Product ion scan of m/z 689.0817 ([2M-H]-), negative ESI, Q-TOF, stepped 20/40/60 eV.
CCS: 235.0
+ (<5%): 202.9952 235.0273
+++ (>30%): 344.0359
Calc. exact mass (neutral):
345.0438
Deduce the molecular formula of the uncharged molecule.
C14H16ClNO5S
Report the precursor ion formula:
C28H31Cl2N2O10S2-
